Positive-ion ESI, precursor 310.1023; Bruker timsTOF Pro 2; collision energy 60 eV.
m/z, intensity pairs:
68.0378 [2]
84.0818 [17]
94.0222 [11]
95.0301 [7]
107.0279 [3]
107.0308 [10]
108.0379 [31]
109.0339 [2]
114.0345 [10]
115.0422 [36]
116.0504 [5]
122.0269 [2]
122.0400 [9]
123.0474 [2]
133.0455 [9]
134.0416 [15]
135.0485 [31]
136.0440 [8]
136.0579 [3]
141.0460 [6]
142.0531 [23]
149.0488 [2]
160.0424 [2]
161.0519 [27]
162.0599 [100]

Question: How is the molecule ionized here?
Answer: [M+H]+
Question: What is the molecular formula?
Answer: C14H16FN3O2S
Question: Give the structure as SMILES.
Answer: c1c(S(=O)(=O)N2CCCCC2)ccc(-n2cccn2)c1F
Question: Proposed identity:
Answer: 1-[3-fluoro-4-(1H-pyrazol-1-yl)benzenesulfonyl]piperidine
